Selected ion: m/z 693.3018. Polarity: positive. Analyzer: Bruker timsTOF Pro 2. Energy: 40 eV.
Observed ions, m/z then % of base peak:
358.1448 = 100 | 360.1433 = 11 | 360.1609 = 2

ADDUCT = [2M+Na]+
FORMULA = C18H25NO3S
PRECURSOR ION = C36H50N2NaO6S2+
FRAGMENTS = 358.1448 C18H25NNaO3S+
